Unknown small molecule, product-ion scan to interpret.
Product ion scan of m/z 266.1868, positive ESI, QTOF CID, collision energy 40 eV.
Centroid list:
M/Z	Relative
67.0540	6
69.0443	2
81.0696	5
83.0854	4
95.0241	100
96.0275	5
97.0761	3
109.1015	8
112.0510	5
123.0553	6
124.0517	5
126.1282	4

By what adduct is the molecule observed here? [M+H]+
Exact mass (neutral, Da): 265.1790
Any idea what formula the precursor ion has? C14H24N3O2+
Give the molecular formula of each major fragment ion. 124.0517 C5H6N3O+, 123.0553 C6H7N2O+, 109.1015 C8H13+, 95.0241 C4H3N2O+, 67.0540 C5H7+
Note: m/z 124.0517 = C5H6N3O+
Neutral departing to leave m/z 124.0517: C9H18O
Which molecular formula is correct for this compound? C14H23N3O2
Determine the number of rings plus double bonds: 5
Functional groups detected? amide, pyrazole
Which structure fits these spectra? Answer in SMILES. CCn1nccc1C(=O)NCC1CCOC1C(C)C
